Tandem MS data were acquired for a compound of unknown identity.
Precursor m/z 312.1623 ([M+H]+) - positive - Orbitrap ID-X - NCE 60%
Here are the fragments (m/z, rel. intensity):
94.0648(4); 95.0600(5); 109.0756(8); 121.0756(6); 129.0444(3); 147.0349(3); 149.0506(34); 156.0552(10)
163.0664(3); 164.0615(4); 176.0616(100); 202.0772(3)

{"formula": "C17H18FN5", "smiles": "Cc1[nH]ncc1C1CCN(c2ncnc3c(F)cccc23)CC1"}
